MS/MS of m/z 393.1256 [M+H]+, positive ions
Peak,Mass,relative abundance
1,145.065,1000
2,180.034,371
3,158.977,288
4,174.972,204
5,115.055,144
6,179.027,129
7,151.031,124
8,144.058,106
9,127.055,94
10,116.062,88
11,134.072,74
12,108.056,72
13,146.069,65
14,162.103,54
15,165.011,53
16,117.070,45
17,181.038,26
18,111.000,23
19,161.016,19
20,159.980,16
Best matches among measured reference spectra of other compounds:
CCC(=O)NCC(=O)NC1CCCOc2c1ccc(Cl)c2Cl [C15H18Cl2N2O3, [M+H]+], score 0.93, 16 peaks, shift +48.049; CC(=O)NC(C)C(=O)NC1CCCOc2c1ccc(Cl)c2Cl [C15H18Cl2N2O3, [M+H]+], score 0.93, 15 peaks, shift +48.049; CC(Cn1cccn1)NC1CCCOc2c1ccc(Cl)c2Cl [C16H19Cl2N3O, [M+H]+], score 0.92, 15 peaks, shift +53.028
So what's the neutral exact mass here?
392.1171
Which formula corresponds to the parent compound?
C19H22Cl2N4O
Major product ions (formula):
179.027 C10H8ClO+; 174.972 C7H5Cl2O+; 158.977 C7H5Cl2+; 151.031 C9H8Cl+; 145.065 C10H9O+
Anyone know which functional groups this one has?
secondary amine; benzene ring; piperidine; pyrimidine; aryl chloride
What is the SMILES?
Clc1ccc2c(c1Cl)OCCCC2NC1CCN(c2ncccn2)CC1
Instrument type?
Bruker timsTOF Pro 2
Collision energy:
60 eV
Collision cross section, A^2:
189.4
